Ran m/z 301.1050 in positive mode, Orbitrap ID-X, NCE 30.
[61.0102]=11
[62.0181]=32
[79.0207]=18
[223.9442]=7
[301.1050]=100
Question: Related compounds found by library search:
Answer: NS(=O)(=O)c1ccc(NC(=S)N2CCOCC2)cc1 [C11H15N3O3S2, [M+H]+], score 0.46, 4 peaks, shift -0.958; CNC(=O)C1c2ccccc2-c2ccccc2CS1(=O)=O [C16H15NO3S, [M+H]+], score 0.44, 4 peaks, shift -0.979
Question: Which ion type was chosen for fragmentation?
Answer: [M+Na]+
Question: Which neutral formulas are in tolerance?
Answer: C15H18O5 (+1.3 ppm), C16H14N4O (-3.5 ppm), C8H16ClFN8 (-4.6 ppm); 12 CHNOPSFCl formulas within 5 ppm
Question: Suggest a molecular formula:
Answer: C15H18O5
